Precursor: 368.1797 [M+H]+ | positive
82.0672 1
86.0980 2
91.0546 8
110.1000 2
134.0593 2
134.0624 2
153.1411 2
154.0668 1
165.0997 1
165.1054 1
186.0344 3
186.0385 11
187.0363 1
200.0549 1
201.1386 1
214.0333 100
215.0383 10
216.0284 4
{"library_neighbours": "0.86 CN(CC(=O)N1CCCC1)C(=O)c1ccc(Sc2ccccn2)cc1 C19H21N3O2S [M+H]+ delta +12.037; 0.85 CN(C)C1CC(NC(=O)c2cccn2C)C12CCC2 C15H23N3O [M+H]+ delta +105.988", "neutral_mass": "367.1718", "formula": "C21H25N3OS", "fragments": "214.0333 C12H8NOS+; 186.0385 C11H8NS+; 91.0546 C7H7+", "smiles": "CCN1CCC2CCC(C1)N2C(=O)c1ccc(Sc2ccccn2)cc1", "instrument": "Bruker timsTOF Pro 2", "collision_energy": "40 eV", "ccs": "267.1"}
